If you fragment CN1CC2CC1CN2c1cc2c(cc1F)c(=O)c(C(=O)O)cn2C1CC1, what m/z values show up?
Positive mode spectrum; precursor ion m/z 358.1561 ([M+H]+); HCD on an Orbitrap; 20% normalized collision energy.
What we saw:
(96.081 169);(257.108 21);(271.124 21);(283.124 79);(294.160 23);(314.166 461);(358.156 999)
